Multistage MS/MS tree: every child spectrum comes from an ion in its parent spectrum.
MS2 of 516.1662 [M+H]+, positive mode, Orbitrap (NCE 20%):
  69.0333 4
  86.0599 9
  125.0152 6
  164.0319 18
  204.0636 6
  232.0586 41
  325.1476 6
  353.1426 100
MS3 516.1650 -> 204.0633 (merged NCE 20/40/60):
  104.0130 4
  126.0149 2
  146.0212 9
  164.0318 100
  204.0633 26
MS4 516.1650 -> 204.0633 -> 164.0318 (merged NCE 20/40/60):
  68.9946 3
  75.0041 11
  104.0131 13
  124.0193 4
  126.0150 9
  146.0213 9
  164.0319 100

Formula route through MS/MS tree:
C27H26ClF3N3O2+ -(C18H17ClN2O)-> C9H9F3NO+ -(C3H4)-> C6H5F3NO+
formula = C27H25ClF3N3O2
class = Stilbenes
smiles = CC(NC(=O)C(C)(C)Oc1ccc(C(F)(F)F)cn1)C(Cc1ccc(Cl)cc1)c1cccc(C#N)c1
